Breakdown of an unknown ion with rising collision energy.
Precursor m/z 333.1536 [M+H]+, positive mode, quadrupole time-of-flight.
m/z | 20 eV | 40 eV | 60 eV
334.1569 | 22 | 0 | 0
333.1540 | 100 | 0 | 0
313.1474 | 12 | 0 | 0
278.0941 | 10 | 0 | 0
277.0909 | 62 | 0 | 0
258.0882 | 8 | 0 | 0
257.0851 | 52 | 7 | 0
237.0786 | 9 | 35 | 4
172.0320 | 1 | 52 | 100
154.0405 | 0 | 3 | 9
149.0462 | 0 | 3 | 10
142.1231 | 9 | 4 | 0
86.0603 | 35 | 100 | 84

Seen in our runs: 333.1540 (C14H20F3N4O2+) tops the low-energy scan, 172.0320 (C6H4F2N3O+) tops the high-energy scan.
1. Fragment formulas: 313.1474 C14H19F2N4O2+; 277.0909 C10H12F3N4O2+; 257.0851 C10H11F2N4O2+; 237.0786 C10H10FN4O2+; 172.0320 C6H4F2N3O+; 86.0603 C4H8NO+
2. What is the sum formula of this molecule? C14H19F3N4O2
3. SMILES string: Cn1cc(NC(=O)N2CCOCC2CC2CC2)c(C(F)(F)F)n1
